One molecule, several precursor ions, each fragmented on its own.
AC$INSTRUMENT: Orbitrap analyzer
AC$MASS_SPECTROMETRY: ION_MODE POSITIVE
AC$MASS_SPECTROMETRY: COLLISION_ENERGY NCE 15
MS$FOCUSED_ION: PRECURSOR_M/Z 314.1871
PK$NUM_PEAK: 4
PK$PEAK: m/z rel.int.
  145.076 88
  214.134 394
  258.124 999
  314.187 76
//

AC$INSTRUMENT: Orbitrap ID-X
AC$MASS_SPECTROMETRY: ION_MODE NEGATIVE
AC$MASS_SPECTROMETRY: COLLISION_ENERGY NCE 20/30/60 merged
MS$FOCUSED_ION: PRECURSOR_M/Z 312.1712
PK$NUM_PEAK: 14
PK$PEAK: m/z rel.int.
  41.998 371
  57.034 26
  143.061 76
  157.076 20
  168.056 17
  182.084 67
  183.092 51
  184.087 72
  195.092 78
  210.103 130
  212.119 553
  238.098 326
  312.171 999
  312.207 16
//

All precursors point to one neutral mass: 313.1798 from 314.1871 as [M+H]+, 313.1785 from 312.1712 as [M-H]-.
1. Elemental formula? C18H23N3O2
2. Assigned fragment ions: from the [M-H]- precursor, 238.098 C14H12N3O-, 212.119 C13H14N3-, 210.103 C13H12N3-, 195.092 C13H11N2-, 41.998 CNO-
3. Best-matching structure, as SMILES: CC(C)(C)OC(=O)N1CCCC1c1ncc(-c2ccccc2)[nH]1
